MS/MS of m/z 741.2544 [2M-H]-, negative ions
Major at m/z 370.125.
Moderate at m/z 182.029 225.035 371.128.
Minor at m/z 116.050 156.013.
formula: C19H21N3O3S
rdbe: 11
smiles: CCn1c(C(=O)NC(C)c2ccc(S(N)(=O)=O)cc2)cc2ccccc21
name: 1-ethyl-N-[1-(4-sulfamoylphenyl)ethyl]-1H-indole-2-carboxamide
instrument: Bruker timsTOF Pro 2
collision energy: stepped 20/40/60 eV
ccs: 268.6
